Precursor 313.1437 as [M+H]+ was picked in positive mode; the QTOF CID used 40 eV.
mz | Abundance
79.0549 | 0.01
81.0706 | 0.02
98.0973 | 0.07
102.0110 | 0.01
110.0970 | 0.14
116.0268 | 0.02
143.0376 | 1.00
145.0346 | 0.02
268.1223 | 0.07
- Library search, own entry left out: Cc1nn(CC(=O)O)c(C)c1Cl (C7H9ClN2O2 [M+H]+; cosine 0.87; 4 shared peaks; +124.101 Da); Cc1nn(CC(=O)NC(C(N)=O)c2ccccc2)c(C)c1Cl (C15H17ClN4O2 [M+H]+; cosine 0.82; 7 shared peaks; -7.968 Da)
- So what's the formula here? C14H21ClN4O2
- What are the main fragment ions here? 268.1223 C13H19ClN3O+, 143.0376 C6H8ClN2+, 110.0970 C7H12N+
- Canonical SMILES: C(=O)(Cn1nc(C)c(Cl)c1C)NC1(C(N)=O)CCCCC1
- Which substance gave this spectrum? 1-[2-(4-chloro-3,5-dimethyl-1H-pyrazol-1-yl)acetamido]cyclohexane-1-carboxamide
